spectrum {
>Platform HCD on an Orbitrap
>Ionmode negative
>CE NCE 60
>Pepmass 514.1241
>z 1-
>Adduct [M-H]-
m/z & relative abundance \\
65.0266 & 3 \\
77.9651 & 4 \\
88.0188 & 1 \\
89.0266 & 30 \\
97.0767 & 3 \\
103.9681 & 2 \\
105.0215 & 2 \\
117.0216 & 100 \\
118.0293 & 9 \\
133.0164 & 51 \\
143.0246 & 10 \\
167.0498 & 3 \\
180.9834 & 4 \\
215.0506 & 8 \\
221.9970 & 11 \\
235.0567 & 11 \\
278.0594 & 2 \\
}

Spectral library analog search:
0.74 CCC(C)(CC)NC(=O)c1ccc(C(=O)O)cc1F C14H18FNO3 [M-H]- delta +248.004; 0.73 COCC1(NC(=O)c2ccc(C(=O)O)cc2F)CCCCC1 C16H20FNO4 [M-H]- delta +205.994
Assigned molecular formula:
C25H23F2N3O5S
Structure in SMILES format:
O=S(=O)(NC(=O)NC(C)(C)C)c1cc(C#N)ccc1Oc1cccc(-c2ccc(OC(F)F)cc2)c1
